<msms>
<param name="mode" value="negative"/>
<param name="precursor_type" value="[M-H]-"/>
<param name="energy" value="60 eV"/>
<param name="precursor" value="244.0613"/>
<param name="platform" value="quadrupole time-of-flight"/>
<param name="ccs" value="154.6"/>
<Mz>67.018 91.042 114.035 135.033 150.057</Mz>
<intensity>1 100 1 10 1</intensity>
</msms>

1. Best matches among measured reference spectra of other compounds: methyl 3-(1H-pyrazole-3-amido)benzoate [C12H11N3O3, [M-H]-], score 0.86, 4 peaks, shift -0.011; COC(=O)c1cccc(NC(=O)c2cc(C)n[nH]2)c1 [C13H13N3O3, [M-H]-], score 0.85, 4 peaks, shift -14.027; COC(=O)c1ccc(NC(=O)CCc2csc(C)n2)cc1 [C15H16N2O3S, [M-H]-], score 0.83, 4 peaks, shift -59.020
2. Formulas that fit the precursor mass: C13H11NO4 (-0.9 ppm), C5H13ClFN5O3 (-2.1 ppm), C14H12FNS (+4.6 ppm), C7H16ClNO6 (+8.0 ppm); 17 CHNOPSFCl formulas within 10 ppm
3. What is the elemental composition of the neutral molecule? C13H11NO4
4. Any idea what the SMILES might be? COC(=O)c1ccc(NC(=O)c2ccoc2)cc1
5. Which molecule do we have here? methyl 4-(furan-3-amido)benzoate
